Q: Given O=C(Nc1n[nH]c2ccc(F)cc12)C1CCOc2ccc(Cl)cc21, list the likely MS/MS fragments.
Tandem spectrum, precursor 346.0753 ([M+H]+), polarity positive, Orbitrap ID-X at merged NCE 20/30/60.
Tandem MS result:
103.0539 / 281,
110.0398 / 89,
125.0506 / 23,
131.0489 / 39,
132.0567 / 175,
139.0307 / 425,
152.0617 / 490,
167.0257 / 1000,
346.0747 / 301
